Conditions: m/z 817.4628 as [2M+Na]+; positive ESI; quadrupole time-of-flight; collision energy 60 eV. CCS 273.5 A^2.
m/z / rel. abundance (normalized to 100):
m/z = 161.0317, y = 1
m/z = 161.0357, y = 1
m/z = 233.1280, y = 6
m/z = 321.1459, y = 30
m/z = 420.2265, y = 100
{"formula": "C23H31N3O3", "fragments": "420.2265 C23H31N3NaO3+; 233.1280 C13H17N2O2+", "groups": "amide, benzene ring, pyrazole", "smiles": "Cc1nn(C)c(OCC2CCCCO2)c1C(=O)NCC1CC(c2ccccc2)C1"}
